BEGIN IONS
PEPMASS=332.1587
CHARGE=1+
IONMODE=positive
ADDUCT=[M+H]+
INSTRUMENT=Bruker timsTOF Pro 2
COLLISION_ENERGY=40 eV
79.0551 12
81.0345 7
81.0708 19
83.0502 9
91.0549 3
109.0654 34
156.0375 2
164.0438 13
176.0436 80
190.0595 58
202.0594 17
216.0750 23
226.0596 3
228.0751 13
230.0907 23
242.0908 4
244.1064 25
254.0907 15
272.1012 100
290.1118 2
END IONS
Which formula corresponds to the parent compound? C15H20F3N3O2. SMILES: c1cc(C(F)(F)F)nc(N2CCCC(CC(=O)OC(C)C)C2)n1.
